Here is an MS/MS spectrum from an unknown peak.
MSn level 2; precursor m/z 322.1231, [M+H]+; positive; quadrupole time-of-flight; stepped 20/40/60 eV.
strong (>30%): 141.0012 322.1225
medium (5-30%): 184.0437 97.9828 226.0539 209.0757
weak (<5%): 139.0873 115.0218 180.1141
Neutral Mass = 321.1147
Formula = C15H19N3O3S
Groups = amide, methoxy, morpholine, thiophene, pyrazole
Smiles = COc1csc(C(=O)N2CCOCC2c2c(C)n[nH]c2C)c1
Name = 3-(3,5-dimethyl-1H-pyrazol-4-yl)-4-(4-methoxythiophene-2-carbonyl)morpholine
